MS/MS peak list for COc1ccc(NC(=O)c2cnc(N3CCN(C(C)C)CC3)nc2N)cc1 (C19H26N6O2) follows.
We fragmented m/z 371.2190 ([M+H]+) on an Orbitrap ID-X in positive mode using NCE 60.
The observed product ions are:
44.0495:9[C2H6N+] 70.0651:6[C4H8N+] 86.0964:9[C5H12N+] 95.0240:18 112.0870:3 138.0663:6 158.0602:3 163.0616:100[C7H7N4O+] 181.0723:8 189.0774:9[C9H9N4O+] 191.0930:5[C9H11N4O+] 206.1039:6[C9H12N5O+] 225.1010:5 253.0960:11 268.1195:27[C14H14N5O+] 286.1303:3[C14H16N5O2+]
